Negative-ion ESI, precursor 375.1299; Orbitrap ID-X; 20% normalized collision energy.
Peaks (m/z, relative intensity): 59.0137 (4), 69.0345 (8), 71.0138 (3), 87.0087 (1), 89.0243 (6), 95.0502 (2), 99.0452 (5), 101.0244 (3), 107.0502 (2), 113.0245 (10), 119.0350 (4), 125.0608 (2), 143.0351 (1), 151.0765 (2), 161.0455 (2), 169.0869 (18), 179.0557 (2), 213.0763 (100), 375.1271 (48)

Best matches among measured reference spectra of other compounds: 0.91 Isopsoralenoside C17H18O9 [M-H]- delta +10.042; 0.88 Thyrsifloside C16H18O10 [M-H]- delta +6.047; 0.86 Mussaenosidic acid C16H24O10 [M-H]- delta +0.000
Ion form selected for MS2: [M-H]-
Formulas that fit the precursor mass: C19H27Cl2FO2 (-0.1 ppm), C16H24O10 (+0.6 ppm), C14H24ClF3N2O4 (-1.3 ppm); 54 CHNOPSFCl formulas within 5 ppm
What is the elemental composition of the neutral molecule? C16H24O10
Key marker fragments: 113.0245 = hexuronic-acid or hexose ring fragment; 59.0137 = acetate or sugar cross-ring ion
Biosynthetic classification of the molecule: Terpenoids / Monoterpenoids / Iridoids monoterpenoids
Candidate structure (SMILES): CC1C(O)CC2C(C(=O)O)=COC(OC3OC(CO)C(O)C(O)C3O)C21
Compound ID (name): Loganic acid
Which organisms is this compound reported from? Strychnos lucida, Strychnos nux-vomica, Strychnos axillaris, among others
